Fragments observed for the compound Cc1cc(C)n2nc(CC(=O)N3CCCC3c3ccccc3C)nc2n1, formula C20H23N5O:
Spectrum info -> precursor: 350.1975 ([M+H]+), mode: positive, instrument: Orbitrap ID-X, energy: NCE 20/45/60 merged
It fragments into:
91.054 12 "C7H7+" / 105.070 37 "C8H9+" / 115.054 5 "C9H7+" / 117.070 24 "C9H9+" / 125.071 22 / 128.062 4 "C10H8+" / 129.070 7 "C10H9+" / 130.077 29 "C10H10+" / 132.044 6 / 134.071 23 / 143.085 8 "C11H11+" / 145.101 100 "C11H13+" / 160.050 7 "C8H6N3O+" / 179.093 61 / 189.077 67 "C9H9N4O+" / 350.197 57 "C20H24N5O+"
